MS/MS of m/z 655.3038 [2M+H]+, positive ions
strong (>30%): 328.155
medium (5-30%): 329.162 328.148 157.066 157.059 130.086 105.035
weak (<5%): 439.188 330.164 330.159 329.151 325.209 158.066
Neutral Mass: 327.1471
Formula: C19H21NO4
Precursor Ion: C38H43N2O8+
Fragments: 328.155 C19H22NO4+, 157.066 C11H9O+, 130.086 C6H12NO2+
Smiles: CC1(C(=O)O)CCN(C(=O)CCc2ccc(-c3ccccc3)o2)C1
Instrument: Bruker timsTOF Pro 2
Collision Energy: 40 eV
Ccs: 250.2
